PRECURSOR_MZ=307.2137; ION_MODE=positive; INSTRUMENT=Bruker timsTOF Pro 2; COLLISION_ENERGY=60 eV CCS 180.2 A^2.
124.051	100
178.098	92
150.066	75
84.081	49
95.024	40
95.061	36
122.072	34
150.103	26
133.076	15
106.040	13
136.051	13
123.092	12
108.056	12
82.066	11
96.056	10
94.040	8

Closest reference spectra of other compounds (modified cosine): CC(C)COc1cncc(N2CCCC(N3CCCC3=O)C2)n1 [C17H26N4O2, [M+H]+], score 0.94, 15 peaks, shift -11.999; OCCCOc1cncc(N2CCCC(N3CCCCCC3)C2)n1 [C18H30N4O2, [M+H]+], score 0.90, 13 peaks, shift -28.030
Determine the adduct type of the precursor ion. [M+H]+
Elemental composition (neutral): C16H26N4O2
What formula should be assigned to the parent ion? C16H27N4O2+
Connectivity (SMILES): CCCC(=O)NC1CCCN(c2cncc(OC(C)C)n2)C1
